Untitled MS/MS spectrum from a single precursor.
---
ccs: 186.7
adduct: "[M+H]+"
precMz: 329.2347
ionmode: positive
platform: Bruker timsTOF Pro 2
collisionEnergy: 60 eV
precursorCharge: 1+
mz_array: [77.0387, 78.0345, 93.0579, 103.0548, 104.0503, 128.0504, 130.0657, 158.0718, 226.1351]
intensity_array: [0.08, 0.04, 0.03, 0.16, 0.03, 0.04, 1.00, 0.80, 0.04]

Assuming [M+H]+, subtracting the adduct gives 329.2347 - 1.0073 = 328.2274 Da for the neutral.
10 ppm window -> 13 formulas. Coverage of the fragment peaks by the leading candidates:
C16H29FN4O2 -0.1 ppm, 7%
C17H33N2O2P -1.6 ppm, 9%
C19H28N4O +3.4 ppm, 100%
C12H25FN10 +8.1 ppm, 17%
We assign C19H28N4O, which fits the MS/MS peaks best (+3.4 ppm; RDBE = 8).
Diagnostic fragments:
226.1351 C14H16N3+, loss of C5H13NO
158.0718 C9H8N3+, loss of C10H21NO
130.0657 C9H8N+, loss of C10H21N3O
128.0504 C9H6N+, loss of C10H23N3O
78.0345 C5H4N+, loss of C14H25N3O
Fragment-to-structure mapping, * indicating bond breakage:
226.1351 *Cc1cn(C2CCCC2)nc1-c1ccccn1
158.0718 *Cc1cn(*)nc1-c1ccccn1
78.0345 *c1ccccn1
It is 1-({[1-cyclopentyl-3-(pyridin-2-yl)-1H-pyrazol-4-yl]methyl}amino)-3-methylbutan-2-ol, C19H28N4O; SMILES string CC(C)C(O)CNCc1cn(C2CCCC2)nc1-c1ccccn1.
Heads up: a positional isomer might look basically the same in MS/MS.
